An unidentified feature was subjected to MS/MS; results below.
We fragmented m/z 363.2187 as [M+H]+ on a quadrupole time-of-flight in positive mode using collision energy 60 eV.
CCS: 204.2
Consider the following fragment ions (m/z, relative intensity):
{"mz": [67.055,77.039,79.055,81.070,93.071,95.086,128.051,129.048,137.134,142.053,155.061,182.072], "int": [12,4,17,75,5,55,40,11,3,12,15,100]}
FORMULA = C22H26N4O
SMILES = c1[nH]c(CNC(=O)C2CCC3CCCCC3C2)nc1-c1cccc(C#N)c1
